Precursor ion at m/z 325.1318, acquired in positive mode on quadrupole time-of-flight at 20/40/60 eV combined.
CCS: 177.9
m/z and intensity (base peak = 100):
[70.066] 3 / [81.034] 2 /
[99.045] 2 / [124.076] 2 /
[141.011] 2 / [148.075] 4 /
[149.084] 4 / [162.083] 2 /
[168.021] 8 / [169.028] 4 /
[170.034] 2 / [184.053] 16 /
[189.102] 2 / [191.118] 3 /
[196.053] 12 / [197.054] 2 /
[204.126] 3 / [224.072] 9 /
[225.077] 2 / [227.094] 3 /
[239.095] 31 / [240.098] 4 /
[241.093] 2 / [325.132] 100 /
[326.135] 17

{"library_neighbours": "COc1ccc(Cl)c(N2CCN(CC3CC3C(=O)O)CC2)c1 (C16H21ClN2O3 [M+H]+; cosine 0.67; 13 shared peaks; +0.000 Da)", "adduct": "[M+H]+", "formula": "C16H21ClN2O3", "rdbe": "7", "smiles": "c1(OC)ccc(Cl)c(N2CCN(CC3(C(=O)O)CC3)CC2)c1"}
